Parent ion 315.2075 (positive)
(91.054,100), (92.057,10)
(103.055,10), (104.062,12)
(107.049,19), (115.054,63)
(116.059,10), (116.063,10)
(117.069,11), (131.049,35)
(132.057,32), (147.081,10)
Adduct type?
[M+H]+
Enter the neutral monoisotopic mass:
314.1994
Predicted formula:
C19H26N2O2
Precursor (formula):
C19H27N2O2+
Determine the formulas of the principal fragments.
132.057 C9H8O+; 131.049 C9H7O+; 115.054 C9H7+; 107.049 C7H7O+; 91.054 C7H7+
Fragment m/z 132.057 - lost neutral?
C10H19N2O
Diagnostic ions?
91.054 = benzyl/tropylium
In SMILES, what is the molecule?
c1ccc(OC)c(C=CCN2CCCN(C(=O)C3CC3)CC2)c1
Which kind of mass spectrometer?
Bruker timsTOF Pro 2
Energy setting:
60 eV
Collision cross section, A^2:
170.7
